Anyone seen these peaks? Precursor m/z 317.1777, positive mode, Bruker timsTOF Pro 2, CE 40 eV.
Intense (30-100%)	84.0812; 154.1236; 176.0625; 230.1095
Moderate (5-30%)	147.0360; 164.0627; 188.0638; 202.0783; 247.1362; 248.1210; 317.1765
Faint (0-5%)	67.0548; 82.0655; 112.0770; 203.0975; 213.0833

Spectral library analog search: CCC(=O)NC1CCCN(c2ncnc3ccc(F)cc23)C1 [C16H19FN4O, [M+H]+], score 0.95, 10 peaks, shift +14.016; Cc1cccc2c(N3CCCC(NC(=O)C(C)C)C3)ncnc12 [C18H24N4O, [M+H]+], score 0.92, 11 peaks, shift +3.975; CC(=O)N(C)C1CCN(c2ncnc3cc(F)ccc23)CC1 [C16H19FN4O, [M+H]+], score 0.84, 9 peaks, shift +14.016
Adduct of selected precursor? [M+H]+
What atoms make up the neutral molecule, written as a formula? C17H21FN4O
Annotate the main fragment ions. 247.1362 C13H16FN4+, 230.1095 C13H13FN3+, 202.0783 C11H9FN3+, 176.0625 C9H7FN3+, 164.0627 C8H7FN3+, 154.1236 C9H16NO+, 147.0360 C8H4FN2+, 84.0812 C5H10N+
Which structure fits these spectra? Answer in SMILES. Fc1ccc2ncnc(N3CCCC(NC(=O)CCC)C3)c2c1
Library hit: N-[1-(6-fluoroquinazolin-4-yl)piperidin-3-yl]butanamide
